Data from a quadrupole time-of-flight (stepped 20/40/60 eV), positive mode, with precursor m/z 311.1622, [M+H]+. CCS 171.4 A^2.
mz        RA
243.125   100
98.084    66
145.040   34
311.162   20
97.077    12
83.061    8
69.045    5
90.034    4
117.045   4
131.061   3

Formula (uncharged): C16H18N6O
What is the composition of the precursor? C16H19N6O+
Output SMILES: CN1CCN(C(=O)c2n[nH]c3ccccc23)CC1c1ncc[nH]1
